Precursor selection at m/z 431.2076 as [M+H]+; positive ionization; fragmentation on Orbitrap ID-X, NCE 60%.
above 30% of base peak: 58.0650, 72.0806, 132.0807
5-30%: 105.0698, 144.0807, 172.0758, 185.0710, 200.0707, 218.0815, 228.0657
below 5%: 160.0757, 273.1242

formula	C25H26N4O3
smiles	c1cccc(C2C(=C(O)c3cnn(-c4ccccc4)c3C)C(=O)C(=O)N2CCN(C)C)c1
